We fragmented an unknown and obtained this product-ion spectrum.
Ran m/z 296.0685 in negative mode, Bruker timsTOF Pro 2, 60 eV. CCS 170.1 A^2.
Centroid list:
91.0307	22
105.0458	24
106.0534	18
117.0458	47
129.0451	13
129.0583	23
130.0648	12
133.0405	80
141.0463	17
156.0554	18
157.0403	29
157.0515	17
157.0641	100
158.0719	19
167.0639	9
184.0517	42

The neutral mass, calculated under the [M-H]- assumption, is 296.0685 + 1.0073 = 297.0758 Da.
Accurate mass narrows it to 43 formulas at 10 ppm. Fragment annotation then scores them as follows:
C12H12FN3O5 -1.1 ppm, 100%
C15H11N3O4 +2.8 ppm, 100%
C9H12N7O3P +6.2 ppm, 100%
Equal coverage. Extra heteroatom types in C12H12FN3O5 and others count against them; C15H11N3O4 stands (+2.8 ppm, RDBE 12).
Explained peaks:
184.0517 C10H6N3O-, loss of C5H4O3
141.0463 C9H5N2-, loss of C6H5NO4
Rough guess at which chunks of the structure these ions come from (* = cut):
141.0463 *c1ccc(-n2ccc(*)n2)cc1
Structure: O=C(Nc1ccc(-n2ccc(C(=O)O)n2)cc1)c1ccoc1 (C15H11N3O4).
